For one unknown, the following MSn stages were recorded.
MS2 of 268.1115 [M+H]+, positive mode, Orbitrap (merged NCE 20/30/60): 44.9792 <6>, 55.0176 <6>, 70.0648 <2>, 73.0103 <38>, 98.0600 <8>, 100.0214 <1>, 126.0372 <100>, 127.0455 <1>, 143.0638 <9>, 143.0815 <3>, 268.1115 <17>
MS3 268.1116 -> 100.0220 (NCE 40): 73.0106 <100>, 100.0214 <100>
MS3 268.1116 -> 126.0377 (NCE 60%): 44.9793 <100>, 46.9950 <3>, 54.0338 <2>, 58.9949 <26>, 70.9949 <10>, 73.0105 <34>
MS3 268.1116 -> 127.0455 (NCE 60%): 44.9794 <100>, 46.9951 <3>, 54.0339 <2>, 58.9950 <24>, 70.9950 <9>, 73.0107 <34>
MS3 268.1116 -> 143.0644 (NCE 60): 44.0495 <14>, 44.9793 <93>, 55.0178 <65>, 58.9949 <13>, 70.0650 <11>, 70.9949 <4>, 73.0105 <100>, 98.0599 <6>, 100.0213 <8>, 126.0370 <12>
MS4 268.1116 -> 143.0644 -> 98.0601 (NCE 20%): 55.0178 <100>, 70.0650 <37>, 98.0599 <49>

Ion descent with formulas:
C12H18N3O2S+ -(C8H12N2O2)-> C4H6NS+
C12H18N3O2S+ -(C6H10N2O2)-> C6H8NS+
C12H18N3O2S+ -(C6H9N2O2)-> C6H9NS+
C12H18N3O2S+ -(C6H7NO2)-> C6H11N2S+
1. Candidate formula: C12H17N3O2S
2. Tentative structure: Cc1cnc(C(C)NC(=O)C2CCCC(=O)N2)s1
